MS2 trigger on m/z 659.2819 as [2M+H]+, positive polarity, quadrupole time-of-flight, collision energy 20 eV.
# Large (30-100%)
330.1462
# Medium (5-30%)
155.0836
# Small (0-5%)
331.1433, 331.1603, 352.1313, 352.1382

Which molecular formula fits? C17H19N3O4
Name: 1-{4-[5-(2-methoxyphenyl)-1,2-oxazole-3-carbonyl]piperazin-1-yl}ethan-1-one
Best-matching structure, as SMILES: c1ccc(-c2cc(C(=O)N3CCN(C(C)=O)CC3)no2)c(OC)c1
